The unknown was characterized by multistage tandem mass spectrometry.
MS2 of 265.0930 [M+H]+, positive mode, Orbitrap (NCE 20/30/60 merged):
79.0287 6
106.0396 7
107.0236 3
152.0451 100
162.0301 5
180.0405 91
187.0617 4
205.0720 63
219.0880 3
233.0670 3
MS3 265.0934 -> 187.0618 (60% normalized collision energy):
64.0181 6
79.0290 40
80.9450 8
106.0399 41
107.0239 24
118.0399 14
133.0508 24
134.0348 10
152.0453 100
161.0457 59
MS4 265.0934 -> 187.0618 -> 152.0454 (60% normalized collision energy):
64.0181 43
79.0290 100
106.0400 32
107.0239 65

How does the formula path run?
C11H13N4O4+ -(C2H6O3)-> C9H7N4O+
1. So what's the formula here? C11H12N4O4
2. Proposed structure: COC(=O)C(C)NC(=O)c1ccc2[nH]c(=O)[nH]c2n1
